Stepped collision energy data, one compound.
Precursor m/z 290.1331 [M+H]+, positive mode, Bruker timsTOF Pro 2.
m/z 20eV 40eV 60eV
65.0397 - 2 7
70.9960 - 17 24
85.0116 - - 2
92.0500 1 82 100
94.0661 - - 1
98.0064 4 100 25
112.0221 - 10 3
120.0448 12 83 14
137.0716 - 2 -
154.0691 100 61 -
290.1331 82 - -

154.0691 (C8H12NS+) rules the low-energy spectrum, and 92.0500 (C6H6N+) rules the high-energy one.
Q: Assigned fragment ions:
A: 154.0691 C8H12NS+, 120.0448 C7H6NO+, 98.0064 C4H4NS+, 92.0500 C6H6N+
Q: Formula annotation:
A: C15H19N3OS
Q: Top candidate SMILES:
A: Cc1ccc(C(=O)NCc2csc(C(C)(C)C)n2)cn1
Q: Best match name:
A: N-[(2-tert-butyl-1,3-thiazol-4-yl)methyl]-6-methylpyridine-3-carboxamide
